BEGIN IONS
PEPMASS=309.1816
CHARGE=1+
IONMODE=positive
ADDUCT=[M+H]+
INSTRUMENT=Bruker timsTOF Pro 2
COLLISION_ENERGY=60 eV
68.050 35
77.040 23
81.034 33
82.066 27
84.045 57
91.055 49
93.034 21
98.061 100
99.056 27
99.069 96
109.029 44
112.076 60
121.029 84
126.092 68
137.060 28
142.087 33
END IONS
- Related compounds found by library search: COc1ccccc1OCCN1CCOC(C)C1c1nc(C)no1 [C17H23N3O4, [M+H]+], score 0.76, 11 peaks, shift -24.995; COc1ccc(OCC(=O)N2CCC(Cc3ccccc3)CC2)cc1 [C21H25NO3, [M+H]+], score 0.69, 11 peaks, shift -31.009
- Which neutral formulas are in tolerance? C16H24N2O4 (+2.3 ppm), C14H29O5P (-3.0 ppm), C14H21FN6O (-5.7 ppm); 22 CHNOPSFCl formulas within 10 ppm
- Which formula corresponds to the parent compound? C16H24N2O4
- Which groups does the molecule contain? amide; tertiary amine; benzene ring; morpholine
- Inferred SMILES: CCOc1ccccc1OCCN1CCOC(C)C1C(N)=O
